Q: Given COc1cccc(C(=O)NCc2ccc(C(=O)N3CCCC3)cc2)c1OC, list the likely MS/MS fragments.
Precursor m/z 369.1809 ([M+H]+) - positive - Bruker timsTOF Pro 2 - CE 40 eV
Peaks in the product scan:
over 30% at m/z 165.056 [C9H9O3+].
5 to 30% at m/z 91.055 [C7H7+]; 122.037 [C7H6O2+]; 150.032; 160.113 [C11H14N+]; 188.108 [C12H14NO+]; 219.150.
up to 5% at m/z 121.029 [C7H5O2+].
